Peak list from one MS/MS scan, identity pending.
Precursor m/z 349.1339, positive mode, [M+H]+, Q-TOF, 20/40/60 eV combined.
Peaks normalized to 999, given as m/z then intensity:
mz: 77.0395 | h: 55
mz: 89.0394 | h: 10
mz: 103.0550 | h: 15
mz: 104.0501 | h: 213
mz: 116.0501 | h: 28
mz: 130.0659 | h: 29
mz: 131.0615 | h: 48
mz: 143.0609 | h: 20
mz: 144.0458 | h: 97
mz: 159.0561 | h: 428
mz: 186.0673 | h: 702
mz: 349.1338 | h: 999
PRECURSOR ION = C16H21N4O3S+
FRAGMENTS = 186.0673 C10H8N3O+, 144.0458 C9H6NO+, 104.0501 C7H6N+, 77.0395 C6H5+
DIAGNOSTIC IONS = 77.0395 = phenyl
FORMULA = C16H20N4O3S
SMILES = Cc1ccc(-n2cnnc2)c(C(=O)N2CC(C)S(=O)(=O)C(C)C2)c1
NAME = 2,6-dimethyl-4-[5-methyl-2-(4H-1,2,4-triazol-4-yl)benzoyl]-1lambda6-thiomorpholine-1,1-dione
